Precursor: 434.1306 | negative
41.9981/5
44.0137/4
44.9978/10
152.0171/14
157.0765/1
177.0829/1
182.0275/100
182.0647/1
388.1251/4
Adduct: [M+HCOO]-
Neutral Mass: 389.1322
Candidate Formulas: C18H20FN5O2S (+0.6 ppm), C16H22F2N3O4P (+2.1 ppm), C21H19N5OS (+3.5 ppm), C12H22ClF6N3O2 (+4.9 ppm); 55 CHNOPSFCl formulas within 5 ppm
Formula: C18H20FN5O2S
Diagnostic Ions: 41.9981 = cyanate
Smiles: Cc1c(NC(=O)NC(CCO)c2cccs2)nnn1Cc1ccccc1F
Instrument: Orbitrap ID-X
Collision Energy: NCE 20
